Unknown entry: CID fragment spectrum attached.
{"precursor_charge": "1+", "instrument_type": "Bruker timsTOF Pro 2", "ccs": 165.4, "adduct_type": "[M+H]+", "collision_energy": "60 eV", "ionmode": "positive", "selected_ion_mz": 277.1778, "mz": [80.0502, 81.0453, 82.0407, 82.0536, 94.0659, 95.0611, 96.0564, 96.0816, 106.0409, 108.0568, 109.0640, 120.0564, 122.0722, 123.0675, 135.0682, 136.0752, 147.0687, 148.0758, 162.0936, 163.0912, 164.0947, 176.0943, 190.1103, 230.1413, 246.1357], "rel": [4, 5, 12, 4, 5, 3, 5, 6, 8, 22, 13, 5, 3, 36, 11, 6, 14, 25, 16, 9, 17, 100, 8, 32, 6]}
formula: C13H20N6O
groups: alcohol, primary amine, aniline nitrogen, piperidine, pyrimidine
smiles: Cc1cc(N2CCC(O)(CN)CC2)n2nc(C)nc2n1
